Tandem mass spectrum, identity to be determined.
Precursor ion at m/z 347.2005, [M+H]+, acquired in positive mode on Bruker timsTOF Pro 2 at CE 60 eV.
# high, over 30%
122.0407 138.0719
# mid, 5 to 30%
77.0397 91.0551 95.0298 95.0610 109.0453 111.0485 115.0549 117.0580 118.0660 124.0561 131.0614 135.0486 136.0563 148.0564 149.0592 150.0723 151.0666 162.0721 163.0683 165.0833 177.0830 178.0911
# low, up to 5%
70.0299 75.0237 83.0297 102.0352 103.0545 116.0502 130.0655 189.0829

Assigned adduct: [M+H]+. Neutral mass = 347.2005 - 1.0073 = 346.1932 Da.
Mass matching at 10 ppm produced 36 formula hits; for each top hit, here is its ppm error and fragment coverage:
C15H28FN4O2P -0.5 ppm, 86%
C14H24F2N6O2 +1.0 ppm, 86%
C17H23FN6O +4.3 ppm, 93%
C14H27FN6OS -5.4 ppm, 81%
The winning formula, C17H23FN6O, shows a +4.3 ppm deviation and RDBE 9.
Candidate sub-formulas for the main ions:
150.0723 C9H9FN+, loss of C8H15N5O
138.0719 C8H9FN+, loss of C9H15N5O
122.0407 C7H5FN+, loss of C10H19N5O
109.0453 C7H6F+, loss of C10H18N6O; fluorobenzyl
95.0298 C6H4F+, loss of C11H20N6O
Fragment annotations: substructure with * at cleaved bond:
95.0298 *c1ccccc1F
The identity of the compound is O=C(Cn1nnnc1C(C)(C)C)N1CCN(c2ccccc2F)CC1, formula C17H23FN6O.
